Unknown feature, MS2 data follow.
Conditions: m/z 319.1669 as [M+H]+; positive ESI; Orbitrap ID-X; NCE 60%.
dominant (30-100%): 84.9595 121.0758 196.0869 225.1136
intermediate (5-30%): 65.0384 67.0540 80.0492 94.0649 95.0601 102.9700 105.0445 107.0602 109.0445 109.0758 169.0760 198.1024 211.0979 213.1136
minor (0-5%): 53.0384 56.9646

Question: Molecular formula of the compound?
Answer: C18H18N6
Question: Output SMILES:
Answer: c1cncc(-c2nc3c(c(N4CCc5cn[nH]c5C4)n2)CCC3)c1
